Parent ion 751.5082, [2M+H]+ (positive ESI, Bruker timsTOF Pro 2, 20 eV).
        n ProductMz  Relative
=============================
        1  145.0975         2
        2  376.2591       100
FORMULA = C21H33N3O3
PRECURSOR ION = C42H67N6O6+
GROUPS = amide; alcohol; urea; benzene ring; piperidine
SMILES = c1(C)cc(C(C)(C)C)cc(C)c1CCNC(=O)N1CCC(O)(C(N)=O)CC1
